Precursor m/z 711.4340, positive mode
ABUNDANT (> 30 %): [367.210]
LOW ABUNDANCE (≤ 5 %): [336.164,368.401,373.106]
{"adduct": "[2M+Na]+", "formula": "C19H28N4O2", "instrument": "Bruker timsTOF Pro 2", "collision_energy": "40 eV", "ccs": "261.0"}
